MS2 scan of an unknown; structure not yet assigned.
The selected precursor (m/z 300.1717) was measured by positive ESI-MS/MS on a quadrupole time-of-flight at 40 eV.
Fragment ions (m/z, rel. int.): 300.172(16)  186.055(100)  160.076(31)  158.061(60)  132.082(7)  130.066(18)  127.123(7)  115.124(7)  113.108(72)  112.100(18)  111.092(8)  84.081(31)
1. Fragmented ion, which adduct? [M+H]+
2. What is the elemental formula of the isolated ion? C17H22N3O2+
3. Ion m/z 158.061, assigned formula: C10H8NO+
4. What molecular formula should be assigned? C17H21N3O2
5. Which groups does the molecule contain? amide; secondary amine; benzene ring; pyridine; piperazine
6. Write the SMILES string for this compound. CC1CN(C(=O)Cn2ccc(=O)c3ccccc32)CC(C)N1
